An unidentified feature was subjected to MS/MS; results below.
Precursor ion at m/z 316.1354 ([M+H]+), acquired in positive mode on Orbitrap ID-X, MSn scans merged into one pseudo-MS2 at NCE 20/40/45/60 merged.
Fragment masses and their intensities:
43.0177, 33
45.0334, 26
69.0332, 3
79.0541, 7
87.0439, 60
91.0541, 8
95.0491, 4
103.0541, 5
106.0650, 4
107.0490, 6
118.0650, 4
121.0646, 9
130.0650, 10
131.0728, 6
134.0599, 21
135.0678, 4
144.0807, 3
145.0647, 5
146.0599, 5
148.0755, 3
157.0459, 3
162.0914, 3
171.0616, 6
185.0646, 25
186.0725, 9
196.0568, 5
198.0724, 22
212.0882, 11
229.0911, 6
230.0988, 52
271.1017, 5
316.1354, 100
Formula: C15H19F2NO4
Smiles: O=C(O)CCCN1CCOC(c2ccc(OC(F)F)cc2)C1
